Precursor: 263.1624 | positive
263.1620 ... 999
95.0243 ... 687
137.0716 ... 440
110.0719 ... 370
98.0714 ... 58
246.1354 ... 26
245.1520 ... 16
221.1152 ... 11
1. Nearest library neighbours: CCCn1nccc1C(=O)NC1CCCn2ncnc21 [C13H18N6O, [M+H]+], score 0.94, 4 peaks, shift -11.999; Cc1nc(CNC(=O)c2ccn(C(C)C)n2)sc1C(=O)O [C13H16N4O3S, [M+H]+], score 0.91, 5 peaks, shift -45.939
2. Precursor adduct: [M+H]+
3. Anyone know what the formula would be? C12H18N6O
4. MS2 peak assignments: 137.0716 C7H9N2O+, 110.0719 C5H8N3+, 95.0243 C4H3N2O+
5. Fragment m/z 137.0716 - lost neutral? C5H10N4
6. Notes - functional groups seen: amide, pyrazole
7. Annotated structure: Cc1nnc(CNC(=O)c2ccn(C(C)C)n2)n1C
8. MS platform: Bruker timsTOF Pro 2
9. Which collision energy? stepped 20/40/60 eV
10. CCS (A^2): 166.9
